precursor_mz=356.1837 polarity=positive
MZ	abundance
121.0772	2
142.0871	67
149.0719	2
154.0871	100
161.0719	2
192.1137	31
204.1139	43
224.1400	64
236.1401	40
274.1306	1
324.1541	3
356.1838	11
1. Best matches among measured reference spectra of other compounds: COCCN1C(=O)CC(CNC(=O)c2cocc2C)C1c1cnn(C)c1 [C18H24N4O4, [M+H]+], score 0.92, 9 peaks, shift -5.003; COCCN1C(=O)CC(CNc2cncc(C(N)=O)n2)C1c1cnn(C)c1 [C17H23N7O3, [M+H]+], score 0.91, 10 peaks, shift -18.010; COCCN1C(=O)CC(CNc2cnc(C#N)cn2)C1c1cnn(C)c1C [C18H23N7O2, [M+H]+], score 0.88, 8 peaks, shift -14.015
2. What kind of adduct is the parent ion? [M+H]+
3. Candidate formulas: C16H34ClNOS2 (-1.7 ppm), C17H21N7O2 (+2.1 ppm), C18H26FNO5 (-8.7 ppm); 46 CHNOPSFCl formulas within 10 ppm
4. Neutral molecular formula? C17H21N7O2
5. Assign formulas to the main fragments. 236.1401 C12H18N3O2+, 224.1400 C11H18N3O2+, 204.1139 C11H14N3O+, 154.0871 C8H12NO2+, 142.0871 C7H12NO2+
6. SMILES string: COCCN1C(=O)CC(CNc2nccnc2C#N)C1c1cnn(C)c1
7. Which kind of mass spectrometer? Bruker timsTOF Pro 2
8. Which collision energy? 20 eV
9. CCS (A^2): 182.8
